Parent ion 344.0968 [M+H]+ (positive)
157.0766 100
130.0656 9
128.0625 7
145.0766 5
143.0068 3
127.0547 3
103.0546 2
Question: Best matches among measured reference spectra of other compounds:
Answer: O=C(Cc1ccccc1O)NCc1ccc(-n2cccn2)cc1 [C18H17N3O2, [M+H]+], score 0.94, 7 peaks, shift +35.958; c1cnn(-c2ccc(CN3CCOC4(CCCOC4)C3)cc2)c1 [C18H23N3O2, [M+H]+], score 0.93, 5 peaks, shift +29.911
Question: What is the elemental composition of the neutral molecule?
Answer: C18H15ClFN3O
Question: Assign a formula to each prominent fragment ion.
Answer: 157.0766 C10H9N2+; 143.0068 C7H5ClF+; 130.0656 C9H8N+
Question: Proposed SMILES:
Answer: O=C(Cc1c(F)cccc1Cl)NCc1ccc(-n2cccn2)cc1
Question: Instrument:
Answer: Bruker timsTOF Pro 2
Question: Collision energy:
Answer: 40 eV
Question: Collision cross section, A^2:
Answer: 185.8
